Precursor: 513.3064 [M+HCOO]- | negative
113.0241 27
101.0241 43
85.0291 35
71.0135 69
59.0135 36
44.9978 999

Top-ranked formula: C26H44O7. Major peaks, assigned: 101.0241 C4H5O3-, 85.0291 C4H5O2-, 71.0135 C3H3O2-, 59.0135 C2H3O2-, 44.9978 CHO2-. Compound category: Terpene glycosides. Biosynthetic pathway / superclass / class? Terpenoids; Diterpenoids. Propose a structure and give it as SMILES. C12CCC3C(CCC4C(C)(C)C(OC5OC(CO)C(O)C(O)C5O)CCC34C)(C1)CC2(C)O. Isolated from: Smallanthus macvaughii. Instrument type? Orbitrap ID-X. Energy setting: 60% (normalized).
